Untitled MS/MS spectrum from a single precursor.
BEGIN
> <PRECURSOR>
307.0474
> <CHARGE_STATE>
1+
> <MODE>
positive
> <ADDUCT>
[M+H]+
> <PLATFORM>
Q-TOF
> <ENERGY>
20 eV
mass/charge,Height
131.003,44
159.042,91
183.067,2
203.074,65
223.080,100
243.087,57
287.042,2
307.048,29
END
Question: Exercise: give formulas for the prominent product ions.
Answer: 159.042 C8H6F3+; 131.003 C2H3N4OS+
Question: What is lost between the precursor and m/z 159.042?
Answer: C2H4N4O2S
Question: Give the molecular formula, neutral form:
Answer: C10H9F3N4O2S
Question: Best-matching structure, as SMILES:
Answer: c1(CS(=O)(=O)Nc2nnc[nH]2)ccccc1C(F)(F)F
